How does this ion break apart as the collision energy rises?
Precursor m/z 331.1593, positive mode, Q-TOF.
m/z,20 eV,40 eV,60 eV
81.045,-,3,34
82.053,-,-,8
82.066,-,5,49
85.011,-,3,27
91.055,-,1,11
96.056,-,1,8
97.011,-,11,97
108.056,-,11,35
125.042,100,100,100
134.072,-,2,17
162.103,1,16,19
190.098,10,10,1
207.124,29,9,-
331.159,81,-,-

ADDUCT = [M+H]+
FRAGMENTS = 207.124 C10H15N4O+, 190.098 C10H12N3O+, 162.103 C9H12N3+, 134.072 C7H8N3+, 125.042 C7H9S+, 108.056 C5H6N3+, 85.011 C4H5S+, 82.066 C5H8N+
FORMULA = C17H22N4OS
NAME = 1-(pyrazin-2-yl)-N-[2-(thiophen-2-yl)propan-2-yl]piperidine-4-carboxamide
SMILES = CC(C)(NC(=O)C1CCN(c2cnccn2)CC1)c1cccs1
